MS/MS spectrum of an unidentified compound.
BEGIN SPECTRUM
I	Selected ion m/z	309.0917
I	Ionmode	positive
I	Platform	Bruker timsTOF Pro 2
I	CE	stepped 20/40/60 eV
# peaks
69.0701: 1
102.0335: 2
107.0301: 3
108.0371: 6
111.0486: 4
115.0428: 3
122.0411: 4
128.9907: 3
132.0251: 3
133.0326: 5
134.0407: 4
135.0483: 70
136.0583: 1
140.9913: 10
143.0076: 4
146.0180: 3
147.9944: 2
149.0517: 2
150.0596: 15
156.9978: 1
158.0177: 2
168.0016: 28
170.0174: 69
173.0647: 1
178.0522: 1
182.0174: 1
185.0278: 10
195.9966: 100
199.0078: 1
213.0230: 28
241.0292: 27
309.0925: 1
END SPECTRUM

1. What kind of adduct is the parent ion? [M+H]+
2. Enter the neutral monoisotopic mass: 308.0840
3. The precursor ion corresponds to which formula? C14H15ClFN4O+
4. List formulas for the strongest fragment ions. 241.0292 C9H7ClFN4O+
5. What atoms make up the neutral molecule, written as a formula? C14H14ClFN4O
6. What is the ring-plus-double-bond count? 9
7. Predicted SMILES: CC1(NC(=O)c2cn(-c3cccc(Cl)c3F)nn2)CCC1
